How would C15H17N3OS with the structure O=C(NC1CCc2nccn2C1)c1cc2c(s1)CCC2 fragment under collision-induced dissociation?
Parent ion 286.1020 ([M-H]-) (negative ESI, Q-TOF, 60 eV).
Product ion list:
[Mz 123.0278 Int 100 | Mz 121.0105 Int 16 | Mz 69.9887 Int 6 | Mz 70.9977 Int 2]
CCS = 175.3
